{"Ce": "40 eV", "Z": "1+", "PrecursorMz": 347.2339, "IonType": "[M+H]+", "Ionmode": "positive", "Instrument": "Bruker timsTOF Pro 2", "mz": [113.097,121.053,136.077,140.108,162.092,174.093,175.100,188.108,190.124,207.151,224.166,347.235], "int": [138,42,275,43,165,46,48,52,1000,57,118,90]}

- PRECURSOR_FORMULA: C20H31N2O3+
- m/z 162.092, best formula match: C10H12NO+
- Identify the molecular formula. C20H30N2O3
- Inferred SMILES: C1CN(c2ccccc2OC)CCC1NC(=O)C1CCCOC1CC
